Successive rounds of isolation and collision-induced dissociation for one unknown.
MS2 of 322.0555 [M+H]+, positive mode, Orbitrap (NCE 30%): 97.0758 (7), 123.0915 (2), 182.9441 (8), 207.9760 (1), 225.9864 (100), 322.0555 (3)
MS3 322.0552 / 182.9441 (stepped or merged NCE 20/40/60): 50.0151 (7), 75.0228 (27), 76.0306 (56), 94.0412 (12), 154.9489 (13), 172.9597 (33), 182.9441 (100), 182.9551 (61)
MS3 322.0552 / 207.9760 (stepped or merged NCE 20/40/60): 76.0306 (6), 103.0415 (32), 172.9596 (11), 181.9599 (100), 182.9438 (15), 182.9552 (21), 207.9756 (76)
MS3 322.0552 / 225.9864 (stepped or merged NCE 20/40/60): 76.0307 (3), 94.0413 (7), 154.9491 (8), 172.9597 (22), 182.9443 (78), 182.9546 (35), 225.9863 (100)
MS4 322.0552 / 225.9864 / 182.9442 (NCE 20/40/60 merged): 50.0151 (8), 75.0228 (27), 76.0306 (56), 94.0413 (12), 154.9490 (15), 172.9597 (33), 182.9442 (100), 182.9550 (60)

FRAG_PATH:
C14H17BrN3O+, minus C7H13N3 gives C7H4BrO+
C14H17BrN3O+, minus C5H10N2O gives C9H7BrN+
C14H17BrN3O+, minus C5H8N2 gives C9H9BrNO+, minus C2H5N gives C7H4BrO+
1. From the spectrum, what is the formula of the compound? C14H16BrN3O
2. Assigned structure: Cc1cc(C)n(CCNC(=O)c2cccc(Br)c2)n1
